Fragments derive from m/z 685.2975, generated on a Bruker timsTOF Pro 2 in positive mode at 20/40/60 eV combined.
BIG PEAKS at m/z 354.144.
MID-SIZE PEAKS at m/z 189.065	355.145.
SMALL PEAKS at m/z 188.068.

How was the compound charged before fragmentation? [2M+Na]+
Neutral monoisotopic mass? 331.1532
Which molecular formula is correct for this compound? C17H21N3O4
Q: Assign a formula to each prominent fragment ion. 188.068 C9H11NNaO2+
Ring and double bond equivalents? 9
Best-matching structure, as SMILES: COc1cc(C)ccc1C(=O)NC(C)(C)c1ncc(OC)c(=O)[nH]1
